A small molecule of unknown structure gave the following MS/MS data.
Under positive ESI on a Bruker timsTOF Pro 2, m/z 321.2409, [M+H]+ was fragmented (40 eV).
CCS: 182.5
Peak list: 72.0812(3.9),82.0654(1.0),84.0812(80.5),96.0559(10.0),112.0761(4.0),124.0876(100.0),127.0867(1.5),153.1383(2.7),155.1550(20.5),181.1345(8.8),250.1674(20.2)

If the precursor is [M+H]+, then M = 321.2409 - 1.0073 = 320.2336 Da.
Against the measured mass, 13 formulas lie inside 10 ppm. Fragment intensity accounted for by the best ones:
C14H33N4O2P -1.5 ppm, 53%
C16H28N6O +3.6 ppm, 100%
C16H36N2S2 +5.1 ppm, 49%
Top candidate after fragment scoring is C16H28N6O at +3.6 ppm with RDBE 6.
Interpretation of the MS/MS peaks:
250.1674 C12H20N5O+, loss of pyrrolidine (C4H9N)
181.1345 C10H17N2O+, loss of C6H12N4
155.1550 C9H19N2+, loss of C7H10N4O
124.0876 C6H10N3+, loss of C10H19N3O
112.0761 C6H10NO+, loss of C10H19N5
96.0559 C4H6N3+, loss of C12H23N3O
84.0812 C5H10N+, loss of C11H19N5O
72.0812 C4H10N+, loss of C12H19N5O
Fragment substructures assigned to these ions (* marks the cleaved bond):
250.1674 *CC1CCCN1C(=O)NCc1nn(CC)nc1C
181.1345 *C(=O)N1CCCC1CN1CCCC1
155.1550 *N1CCCC1CN1CCCC1
124.0876 *Cc1nn(CC)nc1C
Note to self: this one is CCn1nc(C)c(CNC(=O)N2CCCC2CN2CCCC2)n1, C16H28N6O.
